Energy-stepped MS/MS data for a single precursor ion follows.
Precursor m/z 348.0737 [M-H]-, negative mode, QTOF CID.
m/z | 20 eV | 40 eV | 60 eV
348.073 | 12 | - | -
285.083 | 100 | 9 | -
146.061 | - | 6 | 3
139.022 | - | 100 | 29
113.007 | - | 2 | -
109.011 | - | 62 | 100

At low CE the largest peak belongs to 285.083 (C16H15NO2S-); by high CE, 109.011 (C6H5S-) is largest.
FRAGMENTS: 285.083 C16H15NO2S-; 139.022 C7H7OS-; 109.011 C6H5S-
FORMULA: C17H19NO3S2
SMILES: Cc1c(CS(C)=O)cccc1NC(=O)c1cc2c(s1)CCOC2
